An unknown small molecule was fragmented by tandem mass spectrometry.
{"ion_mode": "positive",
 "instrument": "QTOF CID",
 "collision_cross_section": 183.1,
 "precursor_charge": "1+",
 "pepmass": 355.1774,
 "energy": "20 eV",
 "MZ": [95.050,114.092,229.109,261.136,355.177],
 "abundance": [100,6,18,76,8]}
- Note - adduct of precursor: [M+H]+
- What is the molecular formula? C19H22N4O3
- Structure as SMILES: COC1(c2nc(-c3ccccn3)no2)CCN(Cc2ccc(C)o2)CC1
